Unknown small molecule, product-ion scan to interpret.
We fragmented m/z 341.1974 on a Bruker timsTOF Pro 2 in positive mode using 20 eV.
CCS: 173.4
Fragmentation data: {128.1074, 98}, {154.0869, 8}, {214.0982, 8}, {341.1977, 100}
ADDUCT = [M+H]+
FORMULA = C19H24N4O2
SMILES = O=C(NCCc1ccc(-n2cccn2)cc1)N1CCC2(CCOC2)C1
